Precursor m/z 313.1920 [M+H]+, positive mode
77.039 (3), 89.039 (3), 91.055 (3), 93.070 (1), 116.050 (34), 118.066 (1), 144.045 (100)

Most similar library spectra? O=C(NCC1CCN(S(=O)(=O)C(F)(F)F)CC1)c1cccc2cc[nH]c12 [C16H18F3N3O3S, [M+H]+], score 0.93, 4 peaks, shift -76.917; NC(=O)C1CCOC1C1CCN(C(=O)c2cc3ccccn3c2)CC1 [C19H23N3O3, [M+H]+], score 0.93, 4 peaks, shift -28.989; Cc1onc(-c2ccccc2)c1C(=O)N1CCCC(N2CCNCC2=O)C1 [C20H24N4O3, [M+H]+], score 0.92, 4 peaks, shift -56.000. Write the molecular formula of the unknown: C19H24N2O2. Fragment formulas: 144.045 C9H6NO+; 116.050 C8H6N+; 89.039 C7H5+; 77.039 C6H5+. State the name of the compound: N-{3-ethoxyspiro[3.3]heptan-1-yl}-N-methylindolizine-2-carboxamide. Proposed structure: CCOC1CC(N(C)C(=O)c2cc3ccccn3c2)C12CCC2. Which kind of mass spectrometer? Bruker timsTOF Pro 2. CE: 40 eV. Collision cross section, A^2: 177.3.
